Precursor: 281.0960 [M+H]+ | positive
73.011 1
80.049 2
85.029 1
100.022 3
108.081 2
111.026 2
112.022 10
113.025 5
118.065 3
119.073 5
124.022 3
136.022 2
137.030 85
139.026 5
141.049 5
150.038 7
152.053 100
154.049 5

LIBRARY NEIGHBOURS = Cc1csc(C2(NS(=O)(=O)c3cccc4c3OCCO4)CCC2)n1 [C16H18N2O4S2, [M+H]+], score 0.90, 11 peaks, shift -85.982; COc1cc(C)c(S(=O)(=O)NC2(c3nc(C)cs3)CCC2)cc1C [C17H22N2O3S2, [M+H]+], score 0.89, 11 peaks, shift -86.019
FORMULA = C13H16N2O3S
PRECURSOR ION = C13H17N2O3S+
SMILES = Cc1csc(C2(NC(=O)C3CC3C(=O)O)CCC2)n1
INSTRUMENT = Bruker timsTOF Pro 2
COLLISION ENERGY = 40 eV
CCS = 166.5
